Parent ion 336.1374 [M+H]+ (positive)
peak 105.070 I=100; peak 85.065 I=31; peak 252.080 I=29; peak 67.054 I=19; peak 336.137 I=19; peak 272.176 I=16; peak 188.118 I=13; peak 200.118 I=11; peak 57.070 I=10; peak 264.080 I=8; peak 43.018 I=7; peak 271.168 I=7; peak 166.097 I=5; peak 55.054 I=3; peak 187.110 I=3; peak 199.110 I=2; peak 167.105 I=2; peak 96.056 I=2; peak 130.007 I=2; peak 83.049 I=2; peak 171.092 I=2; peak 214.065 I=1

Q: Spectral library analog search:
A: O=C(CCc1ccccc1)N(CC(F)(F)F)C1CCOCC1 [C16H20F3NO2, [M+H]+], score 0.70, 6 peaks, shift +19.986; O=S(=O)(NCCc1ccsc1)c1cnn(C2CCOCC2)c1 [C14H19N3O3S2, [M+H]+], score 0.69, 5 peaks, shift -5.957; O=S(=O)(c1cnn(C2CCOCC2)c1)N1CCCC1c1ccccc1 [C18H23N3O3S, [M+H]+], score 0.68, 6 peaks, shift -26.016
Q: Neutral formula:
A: C16H21N3O3S
Q: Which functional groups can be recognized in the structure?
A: sulfonamide, benzene ring, pyrazole
Q: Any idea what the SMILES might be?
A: Cc1cccc(CS(=O)(=O)Nc2cnn(C3CCOCC3)c2)c1
Q: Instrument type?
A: Orbitrap ID-X
Q: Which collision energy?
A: NCE 30%
